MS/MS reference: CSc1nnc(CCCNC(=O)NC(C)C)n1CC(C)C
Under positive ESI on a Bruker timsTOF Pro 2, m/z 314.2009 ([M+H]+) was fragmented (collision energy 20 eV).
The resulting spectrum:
314.2011 (3, C14H28N5OS+), 257.1249 (6), 255.1277 (100, C11H19N4OS+), 229.1485 (11, C10H21N4S+), 199.0650 (4, C7H11N4OS+)
Collision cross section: 179.8
